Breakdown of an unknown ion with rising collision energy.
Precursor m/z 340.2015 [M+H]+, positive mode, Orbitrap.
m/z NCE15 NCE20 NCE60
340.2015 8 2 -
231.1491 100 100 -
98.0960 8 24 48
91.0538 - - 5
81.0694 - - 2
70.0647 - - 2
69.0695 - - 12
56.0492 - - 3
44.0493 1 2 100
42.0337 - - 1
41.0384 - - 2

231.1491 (C14H19N2O+) is most intense at low collision energy but is overtaken by 44.0493 (C2H6N+) at high collision energy.
Question: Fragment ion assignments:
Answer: 231.1491 C14H19N2O+, 98.0960 C6H12N+, 69.0695 C5H9+, 44.0493 C2H6N+
Question: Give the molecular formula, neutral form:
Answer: C20H25N3O2
Question: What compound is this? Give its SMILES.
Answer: Cc1cccc(OCC2CCCN(C(=O)NCc3ccccc3)C2)n1
